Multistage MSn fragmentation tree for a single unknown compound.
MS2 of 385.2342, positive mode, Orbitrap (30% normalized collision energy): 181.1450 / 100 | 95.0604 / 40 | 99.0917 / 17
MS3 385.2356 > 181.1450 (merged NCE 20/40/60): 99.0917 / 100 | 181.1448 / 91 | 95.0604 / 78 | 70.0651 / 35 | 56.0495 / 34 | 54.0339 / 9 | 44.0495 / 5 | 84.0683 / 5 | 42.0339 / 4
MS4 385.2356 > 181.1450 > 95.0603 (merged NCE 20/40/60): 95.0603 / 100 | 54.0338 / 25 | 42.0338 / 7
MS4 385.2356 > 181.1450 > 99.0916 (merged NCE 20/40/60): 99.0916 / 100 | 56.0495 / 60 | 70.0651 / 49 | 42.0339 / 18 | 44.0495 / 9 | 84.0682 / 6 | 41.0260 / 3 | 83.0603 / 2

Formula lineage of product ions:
C20H29N6O2+ -(C11H12N2O2)-> C9H17N4+ -(C4H10N2)-> C5H7N2+
C20H29N6O2+ -(C11H12N2O2)-> C9H17N4+ -(C4H6N2)-> C5H11N2+
ADDUCT	[M+H]+
FORMULA	C20H28N6O2
SMILES	CC(C)C(=O)Nc1ccc(NC(=O)N2CCN(Cc3nccn3C)CC2)cc1
